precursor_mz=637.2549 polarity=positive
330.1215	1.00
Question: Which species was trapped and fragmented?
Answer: [2M+Na]+
Question: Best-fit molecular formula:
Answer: C18H17N3O2
Question: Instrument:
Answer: Bruker timsTOF Pro 2
Question: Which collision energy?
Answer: stepped 20/40/60 eV
Question: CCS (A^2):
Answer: 262.7
